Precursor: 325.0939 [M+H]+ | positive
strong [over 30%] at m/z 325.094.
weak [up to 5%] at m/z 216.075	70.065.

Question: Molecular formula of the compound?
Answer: C11H15F3N4O2S
Question: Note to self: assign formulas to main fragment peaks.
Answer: 216.075 C9H9F3N3+
Question: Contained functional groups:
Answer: sulfonamide, pyrrolidine, pyrimidine, trifluoromethyl
Question: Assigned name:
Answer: N-methyl-N-{1-[6-(trifluoromethyl)pyrimidin-4-yl]pyrrolidin-3-yl}methanesulfonamide
Question: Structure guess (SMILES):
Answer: C1CN(c2cc(C(F)(F)F)ncn2)CC1N(C)S(C)(=O)=O
Question: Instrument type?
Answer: Orbitrap ID-X
Question: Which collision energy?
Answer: NCE 20%
